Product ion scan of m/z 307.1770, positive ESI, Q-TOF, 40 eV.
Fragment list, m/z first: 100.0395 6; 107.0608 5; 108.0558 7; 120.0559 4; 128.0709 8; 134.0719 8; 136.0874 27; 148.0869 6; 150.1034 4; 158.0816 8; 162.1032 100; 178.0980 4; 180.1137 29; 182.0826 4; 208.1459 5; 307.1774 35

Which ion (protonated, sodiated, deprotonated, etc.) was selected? [M+H]+. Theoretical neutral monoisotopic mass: 306.1692. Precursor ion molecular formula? C15H23N4O3+. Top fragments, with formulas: 180.1137 C9H14N3O+; 162.1032 C9H12N3+; 136.0874 C7H10N3+. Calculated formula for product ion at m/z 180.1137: C9H14N3O+. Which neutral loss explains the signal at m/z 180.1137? C6H9NO2. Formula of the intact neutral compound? C15H22N4O3. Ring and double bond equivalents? 7. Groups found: lactone, tertiary amine, aniline nitrogen, morpholine. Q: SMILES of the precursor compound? CCN(CC1CN(C2CCOC2=O)CCO1)c1cccnn1. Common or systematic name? 3-(2-{[ethyl(pyridazin-3-yl)amino]methyl}morpholin-4-yl)oxolan-2-one.
